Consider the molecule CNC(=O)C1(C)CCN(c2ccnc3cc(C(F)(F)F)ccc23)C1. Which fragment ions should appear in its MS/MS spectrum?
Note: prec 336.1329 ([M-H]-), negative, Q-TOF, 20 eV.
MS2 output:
**High** 112.0766 [C6H10NO-]	336.1335 [C17H17F3N3O-]
**Mid** 211.0485 [C10H6F3N2-]	293.0912 [C15H12F3N2O-]
**Low** 237.0644 [C12H8F3N2-]	292.1073 [C15H13F3N3-]
Ion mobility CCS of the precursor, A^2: 178.9
